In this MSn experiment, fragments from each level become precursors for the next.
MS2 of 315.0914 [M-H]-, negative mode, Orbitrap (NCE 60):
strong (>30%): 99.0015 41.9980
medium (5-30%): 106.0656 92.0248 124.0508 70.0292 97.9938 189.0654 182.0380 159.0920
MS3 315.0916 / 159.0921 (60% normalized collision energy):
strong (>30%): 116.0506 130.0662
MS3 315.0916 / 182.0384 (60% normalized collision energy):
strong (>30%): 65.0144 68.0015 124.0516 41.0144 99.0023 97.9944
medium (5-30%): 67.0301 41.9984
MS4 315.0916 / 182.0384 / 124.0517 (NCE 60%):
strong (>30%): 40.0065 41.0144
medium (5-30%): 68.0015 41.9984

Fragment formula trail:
C15H15N4O2S-, minus C5H4N2O2S gives C10H11N2-
C15H15N4O2S-, minus C8H7NO gives C7H8N3OS-, minus C2H2S gives C5H6N3O-
{"formula": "C15H16N4O2S", "smiles": "Cc1ccccc1NC(=O)N1CCN(c2nccs2)C(=O)C1"}
